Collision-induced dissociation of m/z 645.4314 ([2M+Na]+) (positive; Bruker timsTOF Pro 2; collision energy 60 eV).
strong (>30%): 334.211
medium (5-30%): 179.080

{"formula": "C16H29N3O3", "groups": "amide, alcohol, urea, piperidine", "smiles": "CCCNC(=O)CCNC(=O)N1CCC2(O)CCCCC2C1"}
